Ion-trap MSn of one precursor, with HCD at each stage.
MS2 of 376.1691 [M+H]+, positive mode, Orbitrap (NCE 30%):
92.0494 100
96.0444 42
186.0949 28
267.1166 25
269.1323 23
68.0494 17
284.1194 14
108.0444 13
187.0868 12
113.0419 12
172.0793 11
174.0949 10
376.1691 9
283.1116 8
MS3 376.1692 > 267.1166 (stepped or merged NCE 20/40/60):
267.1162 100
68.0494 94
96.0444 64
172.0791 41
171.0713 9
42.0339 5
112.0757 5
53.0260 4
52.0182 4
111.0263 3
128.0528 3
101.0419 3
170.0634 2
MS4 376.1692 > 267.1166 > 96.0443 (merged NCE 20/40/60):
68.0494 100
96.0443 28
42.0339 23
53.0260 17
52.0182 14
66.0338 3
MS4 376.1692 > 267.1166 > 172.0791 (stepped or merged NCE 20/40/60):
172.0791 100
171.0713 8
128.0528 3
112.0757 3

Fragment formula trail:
C19H26N3O3S+ -(C6H7NO)-> C13H19N2O2S+ -(C8H13NOS)-> C5H6NO+
C19H26N3O3S+ -(C6H7NO)-> C13H19N2O2S+ -(C5H5NO)-> C8H14NOS+
Anyone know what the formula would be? C19H25N3O3S. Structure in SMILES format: Cc1nocc1CN1CCOC2(CCS(=O)(=Nc3ccccc3)CC2)C1. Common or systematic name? 4-[(3-methyl-1,2-oxazol-4-yl)methyl]-9-(phenylimino)-1-oxa-9lambda6-thia-4-azaspiro[5.5]undecan-9-one.
